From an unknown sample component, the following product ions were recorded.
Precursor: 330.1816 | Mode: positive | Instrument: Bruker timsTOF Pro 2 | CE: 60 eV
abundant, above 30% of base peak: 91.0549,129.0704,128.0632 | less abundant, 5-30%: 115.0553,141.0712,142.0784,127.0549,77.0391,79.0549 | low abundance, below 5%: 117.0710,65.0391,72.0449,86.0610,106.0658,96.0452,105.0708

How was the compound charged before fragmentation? [M+H]+. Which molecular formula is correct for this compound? C18H23N3O3. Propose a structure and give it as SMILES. Cc1noc(C)c1NC(=O)NC(c1ccccc1)C1(CO)CCC1. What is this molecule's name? 3-(3,5-dimethyl-1,2-oxazol-4-yl)-1-{[1-(hydroxymethyl)cyclobutyl](phenyl)methyl}urea.
